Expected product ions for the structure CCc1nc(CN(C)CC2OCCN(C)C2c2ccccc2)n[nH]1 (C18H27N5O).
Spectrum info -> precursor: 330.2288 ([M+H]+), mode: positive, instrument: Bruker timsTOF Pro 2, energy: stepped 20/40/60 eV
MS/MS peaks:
S, 30-100% | 110.0723 [C5H8N3+]	153.1147 [C7H13N4+]	330.2295 [C18H28N5O+]
M, 5-30% | 190.1237 [C12H16NO+]
W, 0-5% | 86.0616 [C4H8NO+]	99.0689	118.0663 [C8H8N+]	146.0973 [C10H12N+]
Collision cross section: 183.2
